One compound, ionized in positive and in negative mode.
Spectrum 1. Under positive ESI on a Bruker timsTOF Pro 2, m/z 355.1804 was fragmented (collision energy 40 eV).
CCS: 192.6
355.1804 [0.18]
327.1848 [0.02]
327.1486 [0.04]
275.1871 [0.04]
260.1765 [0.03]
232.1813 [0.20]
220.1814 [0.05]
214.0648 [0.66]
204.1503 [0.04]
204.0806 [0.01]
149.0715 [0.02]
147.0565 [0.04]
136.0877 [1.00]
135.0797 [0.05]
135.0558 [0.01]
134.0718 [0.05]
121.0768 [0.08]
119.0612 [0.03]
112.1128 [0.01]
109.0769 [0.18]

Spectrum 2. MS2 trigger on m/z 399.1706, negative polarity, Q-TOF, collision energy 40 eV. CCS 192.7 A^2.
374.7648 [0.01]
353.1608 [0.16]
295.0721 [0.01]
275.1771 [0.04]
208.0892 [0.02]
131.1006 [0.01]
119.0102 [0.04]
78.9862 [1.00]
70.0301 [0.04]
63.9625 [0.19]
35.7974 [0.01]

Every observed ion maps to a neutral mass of 354.1731 from 355.1804 as [M+H]+, 354.1724 from 399.1706 as [M+HCOO]-.
{"formula": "C16H26N4O3S", "fragments": "from the [M+HCOO]- precursor, 78.9862 CH3O2S-, 70.0301 C3H4NO-, 63.9625 O2S-", "smiles": "Cn1ncc2c1CCN(S(C)(=O)=O)C2C(=O)NCCCC1CCC1"}
